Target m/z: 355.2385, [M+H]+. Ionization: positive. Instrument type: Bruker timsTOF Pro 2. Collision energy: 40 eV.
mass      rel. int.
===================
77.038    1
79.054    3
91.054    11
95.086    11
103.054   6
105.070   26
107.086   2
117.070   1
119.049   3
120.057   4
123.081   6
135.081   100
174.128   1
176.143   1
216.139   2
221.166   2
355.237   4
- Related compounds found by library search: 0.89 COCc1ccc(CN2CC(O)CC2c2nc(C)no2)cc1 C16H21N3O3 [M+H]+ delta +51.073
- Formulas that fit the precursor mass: C22H30N2O2 (+1.4 ppm), C19H31FN2O3 (-1.8 ppm), C14H34N4O4S (+3.2 ppm), C21H35ClO2 (-3.8 ppm), C15H35FN4S2 (+7.1 ppm); 31 CHNOPSFCl formulas within 10 ppm
- What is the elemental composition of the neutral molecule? C22H30N2O2
- Can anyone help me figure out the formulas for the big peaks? 135.081 C9H11O+, 105.070 C8H9+, 103.054 C8H7+, 95.086 C7H11+, 91.054 C7H7+
- What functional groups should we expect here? amide; methoxy; tertiary amine; benzene ring; pyrrolidine
- Resolved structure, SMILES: c1cc(COC)ccc1CN1CC2CC1C2NC(=O)C12CCC(CC1)C2
- What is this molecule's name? N-(2-{[4-(methoxymethyl)phenyl]methyl}-2-azabicyclo[2.1.1]hexan-5-yl)bicyclo[2.2.1]heptane-1-carboxamide
